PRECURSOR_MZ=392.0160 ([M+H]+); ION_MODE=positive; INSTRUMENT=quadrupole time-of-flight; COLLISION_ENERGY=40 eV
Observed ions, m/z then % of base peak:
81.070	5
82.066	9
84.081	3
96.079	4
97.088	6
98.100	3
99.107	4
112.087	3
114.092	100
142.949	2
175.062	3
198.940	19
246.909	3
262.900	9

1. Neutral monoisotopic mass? 391.0089
2. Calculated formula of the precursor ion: C14H19BrNO5S+
3. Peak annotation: 262.900 C7H4BrO4S+, 198.940 C7H4BrO2+, 114.092 C6H12NO+, 97.088 C6H11N+, 84.081 C5H10N+, 82.066 C5H8N+, 81.070 C6H9+
4. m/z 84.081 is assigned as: C5H10N+
5. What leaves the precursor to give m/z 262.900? C7H15NO
6. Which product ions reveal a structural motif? 84.081 = tetrahydropyridinium (piperidine type)
7. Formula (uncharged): C14H18BrNO5S
8. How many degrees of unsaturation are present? 6
9. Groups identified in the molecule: carboxylic acid; methoxy; sulfonamide; benzene ring; piperidine; aryl bromide
10. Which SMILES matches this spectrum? COC1CCN(S(=O)(=O)c2ccc(C(=O)O)cc2Br)CC1C
